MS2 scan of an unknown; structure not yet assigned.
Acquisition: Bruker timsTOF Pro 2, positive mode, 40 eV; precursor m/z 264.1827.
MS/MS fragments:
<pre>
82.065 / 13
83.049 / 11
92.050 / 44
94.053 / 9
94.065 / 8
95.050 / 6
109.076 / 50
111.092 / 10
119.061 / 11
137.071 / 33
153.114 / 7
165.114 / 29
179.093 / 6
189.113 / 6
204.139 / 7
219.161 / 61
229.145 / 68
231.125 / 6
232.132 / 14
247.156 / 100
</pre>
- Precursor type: [M+H]+
- Monoisotopic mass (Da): 263.1746
- State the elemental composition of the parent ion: C13H22N5O+
- What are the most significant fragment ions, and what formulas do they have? 247.156 C13H19N4O+; 229.145 C13H17N4+; 219.161 C12H19N4+; 109.076 C6H9N2+; 92.050 C6H6N+
- m/z 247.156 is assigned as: C13H19N4O+
- Formula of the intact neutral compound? C13H21N5O
- Groups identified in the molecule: amide; pyrrolidine
- SMILES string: C(C)c1nnc(N2CC(C)C(C(N)=O)C2)nc1CC
- Name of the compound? (3S,4S)-1-(5,6-diethyl-1,2,4-triazin-3-yl)-4-methylpyrrolidine-3-carboxamide
